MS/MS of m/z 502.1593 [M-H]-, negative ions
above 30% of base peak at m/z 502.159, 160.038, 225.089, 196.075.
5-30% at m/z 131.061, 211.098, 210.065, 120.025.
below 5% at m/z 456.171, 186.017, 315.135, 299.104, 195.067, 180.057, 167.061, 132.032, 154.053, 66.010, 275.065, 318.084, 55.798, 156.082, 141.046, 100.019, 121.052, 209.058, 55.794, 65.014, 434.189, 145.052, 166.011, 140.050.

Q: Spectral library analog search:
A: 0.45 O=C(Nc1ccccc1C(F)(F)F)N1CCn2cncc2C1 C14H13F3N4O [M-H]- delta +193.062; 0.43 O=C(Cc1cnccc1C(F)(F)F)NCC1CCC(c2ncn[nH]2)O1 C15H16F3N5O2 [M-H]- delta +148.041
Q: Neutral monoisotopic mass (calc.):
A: 503.1681
Q: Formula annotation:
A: C26H20F3N7O
Q: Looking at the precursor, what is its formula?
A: C26H19F3N7O-
Q: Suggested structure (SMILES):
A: Cc1ccc(C(=O)Nc2cccc(C(F)(F)F)c2)cc1Nc1nc(-c2cccnc2)nc2nn(C)cc12
Q: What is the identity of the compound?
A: NVP-BHG712 isomer
Q: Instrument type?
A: Orbitrap ID-X, MSn scans merged into one pseudo-MS2
Q: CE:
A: NCE 20/40/60 merged
